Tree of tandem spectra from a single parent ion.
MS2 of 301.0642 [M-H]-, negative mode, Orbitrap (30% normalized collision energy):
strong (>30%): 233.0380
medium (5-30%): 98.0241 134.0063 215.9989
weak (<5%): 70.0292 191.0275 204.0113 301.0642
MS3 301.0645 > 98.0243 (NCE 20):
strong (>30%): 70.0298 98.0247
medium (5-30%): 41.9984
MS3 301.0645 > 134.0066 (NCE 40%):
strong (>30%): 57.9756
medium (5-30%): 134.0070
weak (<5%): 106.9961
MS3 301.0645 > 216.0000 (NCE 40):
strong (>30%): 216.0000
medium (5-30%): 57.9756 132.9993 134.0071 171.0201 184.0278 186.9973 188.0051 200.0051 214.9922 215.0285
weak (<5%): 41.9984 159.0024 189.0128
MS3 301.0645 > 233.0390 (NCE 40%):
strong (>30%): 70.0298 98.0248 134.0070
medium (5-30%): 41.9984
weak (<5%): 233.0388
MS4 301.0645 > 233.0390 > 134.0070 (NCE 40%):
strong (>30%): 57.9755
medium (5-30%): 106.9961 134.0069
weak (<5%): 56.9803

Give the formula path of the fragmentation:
C15H13N2O3S- -(C11H9NOS)-> C4H4NO2-
C15H13N2O3S- -(C8H9NO3)-> C7H4NS-
C15H13N2O3S- -(C4H4O)-> C11H9N2O2S- -(C4H5NO2)-> C7H4NS-
Question: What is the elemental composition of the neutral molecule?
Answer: C15H14N2O3S
Question: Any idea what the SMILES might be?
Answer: CC(O)(CNC(=O)c1ccc2ncsc2c1)c1ccco1
